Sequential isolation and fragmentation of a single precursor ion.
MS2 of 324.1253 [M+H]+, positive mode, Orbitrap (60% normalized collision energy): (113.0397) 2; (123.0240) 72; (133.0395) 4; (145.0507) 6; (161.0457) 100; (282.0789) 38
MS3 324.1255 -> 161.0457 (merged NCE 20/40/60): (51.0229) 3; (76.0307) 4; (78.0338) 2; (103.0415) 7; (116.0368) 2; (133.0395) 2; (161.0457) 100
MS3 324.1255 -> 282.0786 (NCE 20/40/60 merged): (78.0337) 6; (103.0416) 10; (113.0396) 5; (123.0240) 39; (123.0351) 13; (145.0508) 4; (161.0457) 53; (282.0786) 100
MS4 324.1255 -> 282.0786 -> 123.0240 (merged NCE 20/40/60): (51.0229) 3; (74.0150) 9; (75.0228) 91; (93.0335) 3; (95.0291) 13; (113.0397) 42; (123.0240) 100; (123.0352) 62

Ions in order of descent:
C17H15FN5O+ -(C3H6)-> C14H9FN5O+
1. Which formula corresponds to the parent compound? C17H14FN5O
2. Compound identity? 6-[5-(4-FLUOROPHENYL)-1,2,4-OXADIAZOL-3-YL]-1-(PROPAN-2-YL)-1H-1,2,3-BENZOTRIAZOLE
3. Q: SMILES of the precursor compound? CC(C)n1nnc2ccc(-c3noc(-c4ccc(F)cc4)n3)cc21
